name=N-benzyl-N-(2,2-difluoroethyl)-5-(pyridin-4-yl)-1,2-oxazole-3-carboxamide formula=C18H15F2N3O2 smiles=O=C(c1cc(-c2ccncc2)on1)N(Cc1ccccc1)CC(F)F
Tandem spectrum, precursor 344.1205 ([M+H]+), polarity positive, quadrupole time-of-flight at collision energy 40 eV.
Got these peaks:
79.0418;100(C5H5N+)  91.0547;73(C7H7+)  104.0502;10(C4H7FNO+)  105.0341;9  107.0371;5  118.0532;66  132.0454;9  134.0604;3(C8H8NO+)  146.0482;42  159.0561;4  168.0623;8(C9H8F2N+)  237.0908;13
CCS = 190.4
